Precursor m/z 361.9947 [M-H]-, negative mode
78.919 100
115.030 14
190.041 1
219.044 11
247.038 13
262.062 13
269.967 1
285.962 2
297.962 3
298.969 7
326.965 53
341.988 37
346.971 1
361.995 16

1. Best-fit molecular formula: C15H11BrFN3O2
2. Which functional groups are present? phenol, methoxy, aniline nitrogen, benzene ring, pyrimidine, aryl fluoride, aryl bromide
3. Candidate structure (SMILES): COc1cc2c(Nc3ccc(Br)cc3F)ncnc2cc1O
4. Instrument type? Orbitrap ID-X, MSn scans merged into one pseudo-MS2
5. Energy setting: NCE 20/30/40/60 merged
